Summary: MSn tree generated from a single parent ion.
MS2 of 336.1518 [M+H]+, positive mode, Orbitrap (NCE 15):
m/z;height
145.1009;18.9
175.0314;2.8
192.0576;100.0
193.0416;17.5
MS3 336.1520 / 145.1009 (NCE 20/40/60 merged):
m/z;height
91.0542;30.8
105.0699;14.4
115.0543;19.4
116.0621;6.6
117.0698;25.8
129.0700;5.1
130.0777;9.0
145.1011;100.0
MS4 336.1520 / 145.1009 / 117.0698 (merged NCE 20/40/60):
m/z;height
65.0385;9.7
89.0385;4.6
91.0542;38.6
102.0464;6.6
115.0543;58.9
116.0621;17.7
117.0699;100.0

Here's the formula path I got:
C17H20F2N3O2+, minus C6H7F2N3O2 gives C11H13+, minus C2H4 gives C9H9+
- Which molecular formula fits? C17H19F2N3O2
- Any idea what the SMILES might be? n1c(C(=O)NC2(C)CCCc3ccccc32)cc(OC(F)F)n1C
